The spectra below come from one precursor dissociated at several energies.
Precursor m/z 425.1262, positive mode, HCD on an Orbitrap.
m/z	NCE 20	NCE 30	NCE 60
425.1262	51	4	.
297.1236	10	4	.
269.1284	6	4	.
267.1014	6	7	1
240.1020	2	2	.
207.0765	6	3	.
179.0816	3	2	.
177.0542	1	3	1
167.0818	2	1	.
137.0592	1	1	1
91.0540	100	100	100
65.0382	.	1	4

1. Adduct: [M+H]+
2. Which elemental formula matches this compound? C23H21ClN2O4
3. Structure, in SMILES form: COc1cccc(C=NNC(=O)COc2ccc(Cl)cc2)c1OCc1ccccc1
